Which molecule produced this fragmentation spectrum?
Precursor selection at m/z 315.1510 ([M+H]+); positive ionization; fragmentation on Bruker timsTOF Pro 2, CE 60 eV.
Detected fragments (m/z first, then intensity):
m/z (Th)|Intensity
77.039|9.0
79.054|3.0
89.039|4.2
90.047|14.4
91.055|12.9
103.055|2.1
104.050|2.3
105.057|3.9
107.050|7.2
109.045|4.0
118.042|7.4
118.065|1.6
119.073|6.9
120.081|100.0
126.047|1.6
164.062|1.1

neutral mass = 314.1431
precursor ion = C18H20FN2O2+
fragments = 120.081 C8H10N+, 91.055 C7H7+, 90.047 C7H6+
diagnostic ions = 109.045 = fluorobenzyl, 91.055 = benzyl/tropylium, 77.039 = phenyl
formula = C18H19FN2O2
rdbe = 10
smiles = CNC(=O)c1ccc(CN(C)C(=O)Cc2ccccc2F)cc1
